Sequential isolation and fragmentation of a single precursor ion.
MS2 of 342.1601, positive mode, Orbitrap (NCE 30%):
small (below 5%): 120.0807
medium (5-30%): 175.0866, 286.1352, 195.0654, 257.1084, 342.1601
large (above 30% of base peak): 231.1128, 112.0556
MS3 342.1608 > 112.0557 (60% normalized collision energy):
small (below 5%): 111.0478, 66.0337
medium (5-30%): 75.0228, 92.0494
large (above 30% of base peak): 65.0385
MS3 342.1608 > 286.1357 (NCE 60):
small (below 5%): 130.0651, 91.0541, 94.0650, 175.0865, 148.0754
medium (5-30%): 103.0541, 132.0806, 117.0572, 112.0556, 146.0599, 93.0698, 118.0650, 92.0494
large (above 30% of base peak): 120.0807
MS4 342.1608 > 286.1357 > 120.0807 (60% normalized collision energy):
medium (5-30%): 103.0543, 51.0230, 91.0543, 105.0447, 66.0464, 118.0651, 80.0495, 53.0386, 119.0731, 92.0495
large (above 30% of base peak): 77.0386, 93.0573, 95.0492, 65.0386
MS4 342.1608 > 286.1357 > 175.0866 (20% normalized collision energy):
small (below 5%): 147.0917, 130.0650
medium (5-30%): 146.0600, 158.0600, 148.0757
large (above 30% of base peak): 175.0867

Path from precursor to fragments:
C19H21FN3O2+ -(C13H14N2O2)-> C6H7FN+
C19H21FN3O2+ -(C3H4O)-> C16H17FN3O+ -(C8H7FN2O)-> C8H10N+
C19H21FN3O2+ -(C3H4O)-> C16H17FN3O+ -(C6H6FN)-> C10H11N2O+
{"adduct": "[M+H]+", "formula": "C19H20FN3O2", "smiles": "CCC(=O)N1CCc2ccc(NC(=O)Nc3ccccc3F)cc2C1"}
